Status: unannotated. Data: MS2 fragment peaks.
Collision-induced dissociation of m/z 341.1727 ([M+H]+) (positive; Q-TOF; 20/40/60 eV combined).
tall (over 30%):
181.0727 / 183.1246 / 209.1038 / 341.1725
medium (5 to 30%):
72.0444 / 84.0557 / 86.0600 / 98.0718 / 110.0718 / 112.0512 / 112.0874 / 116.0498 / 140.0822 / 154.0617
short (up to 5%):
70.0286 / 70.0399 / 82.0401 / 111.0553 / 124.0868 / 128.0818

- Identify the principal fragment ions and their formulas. 209.1038 C9H13N4O2+, 183.1246 C8H15N4O+, 181.0727 C7H9N4O2+, 112.0874 C5H10N3+, 86.0600 C4H8NO+
- What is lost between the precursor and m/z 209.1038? C8H8N2
- what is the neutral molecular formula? C17H20N6O2
- Library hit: N-[(3-cyanophenyl)methyl]-2-(4-ethyl-4H-1,2,4-triazol-3-yl)morpholine-4-carboxamide
- SMILES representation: CCn1cnnc1C1CN(C(=O)NCc2cccc(C#N)c2)CCO1
